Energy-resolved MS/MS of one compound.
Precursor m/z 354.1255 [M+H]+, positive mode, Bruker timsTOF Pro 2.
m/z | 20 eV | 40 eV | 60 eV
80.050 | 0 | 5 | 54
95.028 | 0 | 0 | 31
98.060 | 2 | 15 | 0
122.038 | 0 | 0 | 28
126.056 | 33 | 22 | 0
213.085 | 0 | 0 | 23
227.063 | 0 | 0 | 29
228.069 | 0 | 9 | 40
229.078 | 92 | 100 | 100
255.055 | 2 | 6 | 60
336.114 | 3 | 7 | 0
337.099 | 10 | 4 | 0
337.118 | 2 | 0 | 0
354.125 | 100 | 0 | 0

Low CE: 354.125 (C19H17FN3O3+) most intense. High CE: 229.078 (C13H10FN2O+) most intense.
{"fragments": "337.099 C19H14FN2O3+; 229.078 C13H10FN2O+; 227.063 C13H8FN2O+; 213.085 C13H10FN2+; 126.056 C6H8NO2+; 98.060 C5H8NO+; 80.050 C5H6N+", "formula": "C19H16FN3O3", "smiles": "O=C1CC(C(=O)Nc2ccc3nc(-c4ccc(F)cc4)oc3c2)CCN1", "name": "N-[2-(4-fluorophenyl)-1,3-benzoxazol-6-yl]-2-oxopiperidine-4-carboxamide"}
